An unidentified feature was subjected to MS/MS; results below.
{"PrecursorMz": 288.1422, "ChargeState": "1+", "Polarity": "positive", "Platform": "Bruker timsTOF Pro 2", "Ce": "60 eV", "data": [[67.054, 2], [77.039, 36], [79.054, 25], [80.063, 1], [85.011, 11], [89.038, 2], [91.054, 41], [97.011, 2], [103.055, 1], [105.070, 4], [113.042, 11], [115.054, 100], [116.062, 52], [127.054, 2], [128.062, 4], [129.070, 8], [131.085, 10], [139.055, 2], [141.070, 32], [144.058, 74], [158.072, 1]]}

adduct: [M+H-H2O]+
neutral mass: 305.1449
precursor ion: C17H22NOS+
fragments: 144.058 C10H8O+, 116.062 C9H8+, 115.054 C9H7+
diagnostic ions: 91.054 = benzyl/tropylium, 77.039 = phenyl
formula: C17H23NO2S
rdbe: 7
groups: amide, alcohol, thioether, benzene ring
smiles: Cc1ccccc1C1CC1C(=O)NCC1(O)CCSCC1
